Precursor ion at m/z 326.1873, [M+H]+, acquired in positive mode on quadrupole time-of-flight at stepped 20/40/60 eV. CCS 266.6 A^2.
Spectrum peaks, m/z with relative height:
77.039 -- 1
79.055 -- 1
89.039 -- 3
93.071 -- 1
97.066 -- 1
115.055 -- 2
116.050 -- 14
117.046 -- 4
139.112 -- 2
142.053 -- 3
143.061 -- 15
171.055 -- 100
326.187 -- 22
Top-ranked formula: C19H23N3O2. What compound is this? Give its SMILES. CC1(C)C(NC(=O)c2ccc(-n3cccn3)cc2)C2CCCOC21.
